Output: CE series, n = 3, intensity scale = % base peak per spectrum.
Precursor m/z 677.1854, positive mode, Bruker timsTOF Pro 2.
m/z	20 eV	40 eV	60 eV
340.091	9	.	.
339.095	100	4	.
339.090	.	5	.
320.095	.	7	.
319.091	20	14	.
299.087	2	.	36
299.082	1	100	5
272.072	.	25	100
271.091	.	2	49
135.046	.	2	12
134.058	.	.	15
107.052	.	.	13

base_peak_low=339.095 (C16H14F3N2O3+); base_peak_high=272.072 (C15H11FNO3+)
{"adduct": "[2M+H]+", "formula": "C16H13F3N2O3", "smiles": "NC(=O)c1cc(NC(=O)Cc2cccc(OC(F)F)c2)ccc1F", "name": "5-{2-[3-(difluoromethoxy)phenyl]acetamido}-2-fluorobenzamide"}
